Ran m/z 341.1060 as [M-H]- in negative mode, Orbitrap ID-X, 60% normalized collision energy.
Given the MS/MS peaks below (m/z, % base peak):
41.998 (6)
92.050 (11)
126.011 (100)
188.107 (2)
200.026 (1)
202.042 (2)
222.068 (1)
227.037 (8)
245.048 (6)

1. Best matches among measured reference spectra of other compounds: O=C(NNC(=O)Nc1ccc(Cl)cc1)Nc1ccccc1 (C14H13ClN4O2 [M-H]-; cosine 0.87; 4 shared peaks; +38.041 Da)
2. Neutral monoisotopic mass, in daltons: 342.1135
3. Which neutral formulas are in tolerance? C19H19ClN2O2 (-0.7 ppm), C15H17F3N4S (+2.0 ppm), C16H20ClFN2O3 (-4.0 ppm); 35 CHNOPSFCl formulas within 5 ppm
4. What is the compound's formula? C19H19ClN2O2
5. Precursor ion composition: C19H18ClN2O2-
6. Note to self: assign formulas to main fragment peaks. 227.037 C13H8ClN2-, 92.050 C6H6N-, 41.998 CNO-
7. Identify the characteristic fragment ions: 41.998 = cyanate
8. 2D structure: O=C(Nc1ccc(Cl)cc1)c1ccccc1NC(=O)C1CCCC1
